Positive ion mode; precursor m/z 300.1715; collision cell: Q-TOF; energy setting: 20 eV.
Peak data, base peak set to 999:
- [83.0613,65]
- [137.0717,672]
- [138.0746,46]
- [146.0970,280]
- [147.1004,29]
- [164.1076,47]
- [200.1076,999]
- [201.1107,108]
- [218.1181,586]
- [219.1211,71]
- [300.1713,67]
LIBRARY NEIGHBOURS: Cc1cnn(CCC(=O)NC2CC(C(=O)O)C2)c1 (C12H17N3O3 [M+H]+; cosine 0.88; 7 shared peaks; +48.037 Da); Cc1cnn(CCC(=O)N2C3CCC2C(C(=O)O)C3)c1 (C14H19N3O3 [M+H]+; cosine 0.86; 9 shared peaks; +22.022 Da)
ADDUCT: [M+H]+
FORMULA: C17H21N3O2
FRAGMENTS: 218.1181 C13H16NO2+; 200.1076 C13H14NO+; 164.1076 C10H14NO+; 146.0970 C10H12N+; 137.0717 C7H9N2O+; 83.0613 C4H7N2+
GROUPS: amide; alcohol; benzene ring; pyrazole
SMILES: C(Cn1cc(C)cn1)C(=O)N1CCc2ccccc2C1CO
